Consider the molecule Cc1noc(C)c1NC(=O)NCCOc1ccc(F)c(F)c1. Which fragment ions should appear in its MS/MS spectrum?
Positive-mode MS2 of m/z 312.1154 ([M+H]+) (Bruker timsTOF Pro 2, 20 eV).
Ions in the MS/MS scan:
72.0458 21 C3H6NO+
86.0612 16
96.0454 35
113.0720 74 C5H9N2O+
139.0509 7
140.0834 3
141.0666 5
155.0313 3 C8H5F2O+
157.0459 3 C8H7F2O+
174.0735 100 C8H10F2NO+
182.0933 91
200.0517 6 C9H8F2NO2+
227.1009 2
270.1055 11 C12H14F2N3O2+
312.1162 29 C14H16F2N3O3+
